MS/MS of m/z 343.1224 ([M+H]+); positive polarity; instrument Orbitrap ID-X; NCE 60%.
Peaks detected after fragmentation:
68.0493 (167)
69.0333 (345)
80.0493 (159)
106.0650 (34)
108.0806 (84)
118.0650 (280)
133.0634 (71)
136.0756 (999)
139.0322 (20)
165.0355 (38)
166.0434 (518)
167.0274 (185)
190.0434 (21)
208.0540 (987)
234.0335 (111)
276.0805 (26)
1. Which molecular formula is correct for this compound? C17H18N4O2S
2. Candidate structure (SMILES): s1c(NC(=O)CCCn2cccc2)nc2ccc(NC(C)=O)cc12
3. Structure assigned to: N-[6-(acetylamino)-1,3-benzothiazol-2-yl]-4-(1H-pyrrol-1-yl)butanamide
